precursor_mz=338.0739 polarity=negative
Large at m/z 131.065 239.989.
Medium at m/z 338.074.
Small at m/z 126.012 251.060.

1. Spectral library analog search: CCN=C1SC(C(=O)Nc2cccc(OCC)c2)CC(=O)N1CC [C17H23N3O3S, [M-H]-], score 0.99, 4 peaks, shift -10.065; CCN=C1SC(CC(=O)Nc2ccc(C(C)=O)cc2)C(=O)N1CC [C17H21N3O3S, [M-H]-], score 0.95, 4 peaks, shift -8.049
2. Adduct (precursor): [M-H]-
3. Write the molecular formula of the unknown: C15H18ClN3O2S
4. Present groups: amide; lactam; thioether; benzene ring; aryl chloride
5. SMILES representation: CCN=C1SC(C(=O)Nc2ccc(Cl)cc2)CC(=O)N1CC
6. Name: (2Z)-N-(4-chlorophenyl)-3-ethyl-2-(ethylimino)-4-oxo-1,3-thiazinane-6-carboxamide
7. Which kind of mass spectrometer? Orbitrap ID-X
8. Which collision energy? NCE 15
